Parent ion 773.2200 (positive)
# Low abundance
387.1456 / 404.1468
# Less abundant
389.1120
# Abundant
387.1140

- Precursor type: [2M+H]+
- Composition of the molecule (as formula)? C17H23ClN2O4S
- Peak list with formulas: 387.1140 C17H24ClN2O4S+
- Which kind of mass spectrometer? Bruker timsTOF Pro 2
- Which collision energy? 20 eV
- CCS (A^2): 254.3
